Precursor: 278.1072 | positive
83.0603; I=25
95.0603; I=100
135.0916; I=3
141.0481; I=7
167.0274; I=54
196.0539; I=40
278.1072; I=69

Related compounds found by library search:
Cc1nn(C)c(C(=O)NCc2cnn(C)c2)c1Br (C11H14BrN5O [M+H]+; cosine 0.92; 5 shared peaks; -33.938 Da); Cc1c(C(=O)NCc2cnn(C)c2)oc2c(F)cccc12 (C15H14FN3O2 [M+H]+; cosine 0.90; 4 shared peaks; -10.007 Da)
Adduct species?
[M+H]+
Which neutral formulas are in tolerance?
C12H21ClNO2P (+0.3 ppm), C12H15N5OS (+0.7 ppm), C7H18F2N3O4P (-1.4 ppm), C8H18ClF2N3O3 (-2.0 ppm); 11 CHNOPSFCl formulas within 5 ppm
Chemical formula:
C12H15N5OS
Precursor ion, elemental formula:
C12H16N5OS+
Proposed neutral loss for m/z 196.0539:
C4H6N2
Can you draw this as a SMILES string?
Cn1nccc1CNC(=O)c1cnc(NC2CC2)s1
Instrument:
Orbitrap ID-X
Energy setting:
20% (normalized)
